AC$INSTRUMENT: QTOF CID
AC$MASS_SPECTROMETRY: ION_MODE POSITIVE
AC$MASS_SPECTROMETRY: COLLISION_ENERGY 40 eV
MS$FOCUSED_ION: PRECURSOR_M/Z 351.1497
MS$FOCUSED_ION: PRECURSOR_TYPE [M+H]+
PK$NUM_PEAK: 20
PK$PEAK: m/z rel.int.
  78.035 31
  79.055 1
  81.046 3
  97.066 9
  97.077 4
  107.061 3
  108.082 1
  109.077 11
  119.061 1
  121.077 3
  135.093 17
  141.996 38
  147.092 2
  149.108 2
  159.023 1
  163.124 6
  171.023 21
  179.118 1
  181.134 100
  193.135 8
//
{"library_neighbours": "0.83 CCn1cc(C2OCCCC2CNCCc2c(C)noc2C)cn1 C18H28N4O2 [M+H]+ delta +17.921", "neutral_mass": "350.1413", "candidate_formulas": "C13H23FN4O4S (+0.1 ppm), C16H19F5N2O (+1.9 ppm), C16H22N4O3S (+3.3 ppm), C11H20F2N8OS (-7.0 ppm); 69 CHNOPSFCl formulas within 10 ppm", "formula": "C16H22N4O3S", "groups": "sulfonamide; pyridine; pyrazole", "smiles": "CCn1nccc1C1OCCCC1CNS(=O)(=O)c1cccnc1"}
